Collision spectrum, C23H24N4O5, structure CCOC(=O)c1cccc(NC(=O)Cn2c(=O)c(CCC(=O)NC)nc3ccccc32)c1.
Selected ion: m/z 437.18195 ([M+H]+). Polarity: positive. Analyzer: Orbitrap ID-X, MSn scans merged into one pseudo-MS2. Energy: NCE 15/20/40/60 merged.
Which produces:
peak_list <- data.frame(moz = c(44.04951, 58.02874, 70.06509, 98.05999, 119.06032, 131.06035, 145.07600, 157.07593, 173.07096, 185.07094, 213.06585, 216.11319, 232.10804, 241.06075, 244.10800, 272.10297),
  abundance = c(11, 5, 4, 25, 4, 16, 6, 26, 45, 8, 36, 10, 4, 24, 20, 100))
